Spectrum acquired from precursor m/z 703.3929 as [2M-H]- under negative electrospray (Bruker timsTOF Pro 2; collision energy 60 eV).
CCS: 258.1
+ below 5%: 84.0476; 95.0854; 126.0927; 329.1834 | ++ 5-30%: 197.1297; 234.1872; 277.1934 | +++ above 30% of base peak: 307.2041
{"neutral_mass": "352.1998", "formula": "C18H28N2O5", "fragments": "307.2041 C17H27N2O3-, 277.1934 C16H25N2O2-, 234.1872 C15H24NO-", "groups": "carboxylic acid; amide; piperidine", "smiles": "NC(=O)C1CCOC1C1CCN(C(=O)C(C(=O)O)C2CCCC2)CC1"}
